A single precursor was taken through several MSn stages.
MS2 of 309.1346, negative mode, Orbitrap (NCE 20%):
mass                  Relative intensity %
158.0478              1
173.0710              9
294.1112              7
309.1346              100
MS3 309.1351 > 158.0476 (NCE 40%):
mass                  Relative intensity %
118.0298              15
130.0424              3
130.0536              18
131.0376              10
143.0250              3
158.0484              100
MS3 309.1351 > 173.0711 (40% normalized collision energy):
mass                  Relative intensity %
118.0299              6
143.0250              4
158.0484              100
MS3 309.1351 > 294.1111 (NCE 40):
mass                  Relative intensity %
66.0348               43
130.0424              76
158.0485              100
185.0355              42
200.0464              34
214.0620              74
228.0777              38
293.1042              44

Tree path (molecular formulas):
C17H17N4O2- -(C8H11N2O)-> C9H6N2O-
C17H17N4O2- -(C7H8N2O)-> C10H9N2O-
C17H17N4O2- -(CH3)-> C16H14N4O2-
ADDUCT: [M-H]-
FORMULA: C17H18N4O2
SMILES: COc1ccc(-c2[nH]ncc2C(=O)NCCn2cccc2)cc1
